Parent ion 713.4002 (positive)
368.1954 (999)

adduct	[2M+Na]+
formula	C19H27N3O3
instrument	Bruker timsTOF Pro 2
collision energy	20 eV
ccs	269.1
